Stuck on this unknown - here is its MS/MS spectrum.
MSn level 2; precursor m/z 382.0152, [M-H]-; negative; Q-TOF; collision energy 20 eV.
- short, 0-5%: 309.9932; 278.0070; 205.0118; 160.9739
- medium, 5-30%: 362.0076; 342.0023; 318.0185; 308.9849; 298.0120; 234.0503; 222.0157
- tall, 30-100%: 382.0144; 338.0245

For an [M-H]- ion, the uncharged species has mass 382.0152 + 1.0073 = 383.0225 Da.
178 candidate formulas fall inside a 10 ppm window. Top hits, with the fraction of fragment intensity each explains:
C10H6F5N7O2S +0.2 ppm, 100%
C13H16F2NO4PS2 -0.4 ppm, 100%
C20H8F3NO2S -0.8 ppm, 100%
C12H12F3N3O4S2 +0.9 ppm, 100%
C12H12F2NO9P +1.8 ppm, 100%
While C12H12F3N3O4S2 and C10H6F5N7O2S explain an equal share of the peaks, the assignment goes to C12H12F3N3O4S2 (+0.9 ppm, RDBE 7).
Interpretation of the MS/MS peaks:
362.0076 C12H10F2N3O4S2-, loss of hydrogen fluoride (FH)
342.0023 C12H9FN3O4S2-, loss of F2H2
338.0245 C11H11F3N3O2S2-, loss of carbon dioxide (CO2)
318.0185 C11H10F2N3O2S2-, loss of CHFO2
309.9932 C9H7F3N3O2S2-, loss of C3H4O2
298.0120 C11H9FN3O2S2-, loss of CH2F2O2
222.0157 C6H6F2N3O2S-, loss of C6H5FO2S
Likely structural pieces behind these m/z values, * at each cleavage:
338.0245 *c1cc(S(=O)(=O)Nc2cnn(CC)c2C(F)(F)F)c(C)s1
309.9932 *c1cc(S(=O)(=O)Nc2cnn(*)c2C(F)(F)F)c(C)s1
Identified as CCn1ncc(NS(=O)(=O)c2cc(C(=O)O)sc2C)c1C(F)(F)F (molecular formula C12H12F3N3O4S2).
